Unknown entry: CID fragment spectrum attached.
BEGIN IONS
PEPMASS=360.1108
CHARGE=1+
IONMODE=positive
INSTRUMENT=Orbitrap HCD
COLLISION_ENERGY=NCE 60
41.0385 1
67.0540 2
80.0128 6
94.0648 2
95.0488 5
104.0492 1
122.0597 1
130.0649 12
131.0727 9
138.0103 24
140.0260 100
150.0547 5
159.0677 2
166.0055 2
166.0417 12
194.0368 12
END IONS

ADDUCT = [M+H]+
FORMULA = C18H18ClN3O3
GROUPS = amide; lactam; benzene ring; aryl chloride
NAME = N-[1-(2-chlorophenyl)-2-oxopyrrolidin-3-yl]-4,5,6,7-tetrahydro-2,1-benzoxazole-3-carboxamide
SMILES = O=C(NC1CCN(c2ccccc2Cl)C1=O)c1onc2c1CCCC2
